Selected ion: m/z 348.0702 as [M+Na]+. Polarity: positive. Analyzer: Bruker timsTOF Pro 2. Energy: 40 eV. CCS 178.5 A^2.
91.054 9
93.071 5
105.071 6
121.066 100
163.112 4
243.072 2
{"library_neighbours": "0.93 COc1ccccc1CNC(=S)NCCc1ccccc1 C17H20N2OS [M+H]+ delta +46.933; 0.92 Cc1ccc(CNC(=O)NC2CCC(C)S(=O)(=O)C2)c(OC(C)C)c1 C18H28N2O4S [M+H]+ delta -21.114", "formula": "C15H19NO3S2", "fragments": "163.112 C11H15O+, 121.066 C8H9O+, 105.071 C8H9+, 93.071 C7H9+, 91.054 C7H7+", "smiles": "Cc1ccc(CNS(=O)(=O)c2ccsc2)c(OC(C)C)c1"}
